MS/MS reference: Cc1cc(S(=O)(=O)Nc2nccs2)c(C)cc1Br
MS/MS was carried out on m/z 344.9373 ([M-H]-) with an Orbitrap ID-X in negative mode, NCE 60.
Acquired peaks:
	78.919/100
	97.994/8
	182.982/18
	246.944/13
